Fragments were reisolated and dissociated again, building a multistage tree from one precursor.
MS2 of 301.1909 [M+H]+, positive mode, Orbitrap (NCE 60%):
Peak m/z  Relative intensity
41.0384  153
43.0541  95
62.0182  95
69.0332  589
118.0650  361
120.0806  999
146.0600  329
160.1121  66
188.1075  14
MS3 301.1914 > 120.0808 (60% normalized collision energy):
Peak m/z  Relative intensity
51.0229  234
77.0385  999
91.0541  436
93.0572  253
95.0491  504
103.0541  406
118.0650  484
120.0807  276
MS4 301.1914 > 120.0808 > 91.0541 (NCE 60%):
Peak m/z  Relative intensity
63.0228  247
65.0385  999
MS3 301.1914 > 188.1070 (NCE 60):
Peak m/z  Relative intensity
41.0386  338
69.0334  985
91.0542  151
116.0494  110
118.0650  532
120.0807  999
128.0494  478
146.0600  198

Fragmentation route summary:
C18H25N2O2+ -(C10H15NO2)-> C8H10N+ -(CH3N)-> C7H7+
C18H25N2O2+ -(C6H11NO)-> C12H14NO+
So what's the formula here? C18H24N2O2
Putative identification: 1-CYCLOPROPANECARBONYL-N-(3-METHYLBUTYL)-2,3-DIHYDRO-1H-INDOLE-4-CARBOXAMIDE
In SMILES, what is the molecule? CC(C)CCNC(=O)c1cccc2c1CCN2C(=O)C1CC1
